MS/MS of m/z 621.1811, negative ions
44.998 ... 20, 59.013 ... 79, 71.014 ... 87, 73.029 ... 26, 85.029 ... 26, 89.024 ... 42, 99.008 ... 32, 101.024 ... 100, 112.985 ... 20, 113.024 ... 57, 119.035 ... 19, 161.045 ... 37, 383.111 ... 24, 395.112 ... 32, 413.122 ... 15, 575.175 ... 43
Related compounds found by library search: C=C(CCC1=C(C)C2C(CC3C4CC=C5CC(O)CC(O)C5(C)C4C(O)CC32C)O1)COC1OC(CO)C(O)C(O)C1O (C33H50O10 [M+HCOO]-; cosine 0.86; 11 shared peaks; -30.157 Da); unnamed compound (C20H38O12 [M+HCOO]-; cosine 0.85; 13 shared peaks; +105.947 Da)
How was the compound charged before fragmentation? [M+HCOO]-
Which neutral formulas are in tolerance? C28H32O13 (-2.4 ppm), C16H39Cl2FN8O5S2 (-2.9 ppm), C29H30ClN6O3P (+4.1 ppm); 373 CHNOPSFCl formulas within 5 ppm
State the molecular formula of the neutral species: C28H32O13
Any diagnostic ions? 113.024 = hexuronic-acid or hexose ring fragment, 59.013 = acetate or sugar cross-ring ion
Unsaturation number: 13
Assign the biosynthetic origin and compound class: Shikimates and Phenylpropanoids > Lignans
Proposed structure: COc1cc(C2c3cc4c(cc3C(OC3OC(CO)C(O)C(O)C3O)C3COC(=O)C23)OCO4)cc(OC)c1OC
Identified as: Podophyllotoxin 4-O-glucoside
Found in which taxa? Sinopodophyllum hexandrum, Linum flavum, Linum catharticum, Linum cariense
Instrument: Orbitrap ID-X
CE: stepped or merged NCE 20/30/60
